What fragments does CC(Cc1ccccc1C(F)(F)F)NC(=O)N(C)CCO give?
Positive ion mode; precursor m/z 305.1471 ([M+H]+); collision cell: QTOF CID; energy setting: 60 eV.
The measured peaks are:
m/e	Relative intensity
76.0761	14
109.0457	63
116.0501	14
117.0707	8
119.0297	5
127.0552	32
143.0739	5
144.0808	14
145.0449	5
146.0538	33
147.0609	37
159.0425	100
Ion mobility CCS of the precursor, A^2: 161.7
